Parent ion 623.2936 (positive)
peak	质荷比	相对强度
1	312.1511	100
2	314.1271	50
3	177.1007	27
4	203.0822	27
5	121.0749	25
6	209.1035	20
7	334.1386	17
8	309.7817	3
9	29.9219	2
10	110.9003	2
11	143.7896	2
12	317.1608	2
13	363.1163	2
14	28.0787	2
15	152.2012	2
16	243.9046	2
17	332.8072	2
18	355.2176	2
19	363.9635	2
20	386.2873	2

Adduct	[2M+H]+
Neutral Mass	311.1445
Formula	C15H19F2N3O2
Rdbe	7
Name	(2R,3R)-N-(3,3-difluorobutyl)-1-methyl-5-oxo-2-(pyridin-3-yl)pyrrolidine-3-carboxamide
Smiles	CN1C(=O)CC(C(=O)NCCC(C)(F)F)C1c1cccnc1
Instrument	Bruker timsTOF Pro 2
Collision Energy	20/40/60 eV combined
Ccs	244.1
